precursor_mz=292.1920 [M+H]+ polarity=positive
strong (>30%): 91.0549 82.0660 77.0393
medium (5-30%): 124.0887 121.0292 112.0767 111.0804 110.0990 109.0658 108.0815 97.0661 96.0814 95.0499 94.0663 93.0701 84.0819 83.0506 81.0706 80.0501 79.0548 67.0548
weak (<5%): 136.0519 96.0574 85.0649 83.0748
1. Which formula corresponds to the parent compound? C17H25NO3
2. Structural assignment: COc1ccccc1OCCN1CCC2(CCCOC2)C1
3. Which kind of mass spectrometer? Bruker timsTOF Pro 2
4. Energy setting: 60 eV
